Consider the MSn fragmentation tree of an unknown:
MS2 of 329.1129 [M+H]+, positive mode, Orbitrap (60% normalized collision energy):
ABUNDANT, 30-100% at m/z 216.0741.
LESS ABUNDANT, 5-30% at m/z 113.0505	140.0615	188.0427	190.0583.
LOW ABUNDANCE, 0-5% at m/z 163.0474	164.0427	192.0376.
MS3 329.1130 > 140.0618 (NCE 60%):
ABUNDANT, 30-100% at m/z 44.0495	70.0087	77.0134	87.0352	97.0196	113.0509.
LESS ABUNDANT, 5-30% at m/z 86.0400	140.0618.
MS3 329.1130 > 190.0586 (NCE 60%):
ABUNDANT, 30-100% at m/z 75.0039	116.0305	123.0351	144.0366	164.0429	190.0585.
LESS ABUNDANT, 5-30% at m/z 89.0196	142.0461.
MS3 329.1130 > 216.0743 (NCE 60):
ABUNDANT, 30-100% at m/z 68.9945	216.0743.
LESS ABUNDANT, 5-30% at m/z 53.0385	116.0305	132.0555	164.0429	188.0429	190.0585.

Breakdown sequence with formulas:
C13H13F4N6+ -(C7H6F3N3)-> C6H7FN3+
C13H13F4N6+ -(C6H6FN3)-> C7H7F3N3+
C13H13F4N6+ -(C4H4FN3)-> C9H9F3N3+
1. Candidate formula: C13H12F4N6
2. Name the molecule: 3-[4-(5-Fluoropyrimidin-4-yl)piperazin-1-yl]-6-(trifluoromethyl)pyridazine
3. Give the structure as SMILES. Fc1cncnc1N1CCN(c2ccc(C(F)(F)F)nn2)CC1
